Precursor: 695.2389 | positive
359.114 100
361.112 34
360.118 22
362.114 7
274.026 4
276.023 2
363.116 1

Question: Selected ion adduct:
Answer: [2M+Na]+
Question: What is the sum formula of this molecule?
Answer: C17H21ClN2O3
Question: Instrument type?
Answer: Bruker timsTOF Pro 2
Question: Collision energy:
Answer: 60 eV
Question: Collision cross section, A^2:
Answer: 258.1
